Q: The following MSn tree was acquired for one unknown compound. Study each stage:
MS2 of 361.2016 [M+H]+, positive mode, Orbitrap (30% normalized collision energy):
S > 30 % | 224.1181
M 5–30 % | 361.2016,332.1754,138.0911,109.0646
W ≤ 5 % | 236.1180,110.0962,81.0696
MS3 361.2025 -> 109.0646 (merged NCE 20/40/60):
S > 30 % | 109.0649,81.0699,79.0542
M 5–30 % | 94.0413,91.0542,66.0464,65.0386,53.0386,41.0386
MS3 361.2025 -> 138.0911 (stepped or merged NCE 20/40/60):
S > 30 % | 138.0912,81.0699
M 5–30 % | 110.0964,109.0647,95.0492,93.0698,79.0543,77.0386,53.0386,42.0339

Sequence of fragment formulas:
C22H25N4O+ -(C15H16N4)-> C7H9O+
C22H25N4O+ -(C14H13N3)-> C8H12NO+
Formula: C22H24N4O
Smiles: Cc1cccn2cc(-c3ccc(NC(=O)C4CC45CCNCC5)cc3)nc12
